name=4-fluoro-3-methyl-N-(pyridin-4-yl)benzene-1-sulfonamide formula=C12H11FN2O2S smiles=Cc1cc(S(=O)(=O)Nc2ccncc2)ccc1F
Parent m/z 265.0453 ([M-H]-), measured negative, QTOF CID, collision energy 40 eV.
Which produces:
dominant (above 30% of base peak):
92.038, 93.046, 199.068, 201.084
intermediate (5-30%):
91.030, 125.040, 265.046
minor (below 5%):
173.008, 174.072
